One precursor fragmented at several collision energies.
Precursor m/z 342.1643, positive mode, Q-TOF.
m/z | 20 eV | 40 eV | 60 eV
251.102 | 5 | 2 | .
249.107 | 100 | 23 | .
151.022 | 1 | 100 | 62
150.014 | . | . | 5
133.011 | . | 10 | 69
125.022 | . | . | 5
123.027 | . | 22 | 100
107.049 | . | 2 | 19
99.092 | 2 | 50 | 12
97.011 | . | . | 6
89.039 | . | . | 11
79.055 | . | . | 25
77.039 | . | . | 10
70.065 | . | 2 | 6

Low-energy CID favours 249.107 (C13H17N2OS+), whereas high-energy CID favours 123.027 (C7H7S+).
How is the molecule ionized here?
[M+H]+
Deduce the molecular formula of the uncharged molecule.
C19H23N3OS
In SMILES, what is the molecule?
O=C(C1CC1c1ccsc1)N1CCN(CCc2ccncc2)CC1
Which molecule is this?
rac-1-[2-(pyridin-4-yl)ethyl]-4-[(1R,2R)-2-(thiophen-3-yl)cyclopropanecarbonyl]piperazine
